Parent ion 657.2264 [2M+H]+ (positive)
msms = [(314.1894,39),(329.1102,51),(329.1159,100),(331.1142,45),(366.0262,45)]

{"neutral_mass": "328.1091", "formula": "C17H17ClN4O", "instrument": "Bruker timsTOF Pro 2", "collision_energy": "20 eV", "ccs": "235.3"}
